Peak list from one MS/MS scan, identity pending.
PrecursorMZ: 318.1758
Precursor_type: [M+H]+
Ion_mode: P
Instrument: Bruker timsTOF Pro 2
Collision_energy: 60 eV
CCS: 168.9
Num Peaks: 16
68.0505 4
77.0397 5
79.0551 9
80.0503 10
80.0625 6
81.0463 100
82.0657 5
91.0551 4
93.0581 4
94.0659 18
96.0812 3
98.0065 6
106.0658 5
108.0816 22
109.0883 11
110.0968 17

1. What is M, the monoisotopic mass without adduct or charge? 317.1674
2. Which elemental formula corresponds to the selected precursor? C16H24N5S+
3. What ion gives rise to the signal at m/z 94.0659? C6H8N+
4. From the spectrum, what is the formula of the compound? C16H23N5S
5. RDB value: 8
6. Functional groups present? tertiary amine; piperidine; pyrazole; thiazole
7. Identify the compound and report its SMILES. CN(Cc1nccs1)C1CC12CCN(Cc1cc[nH]n1)CC2
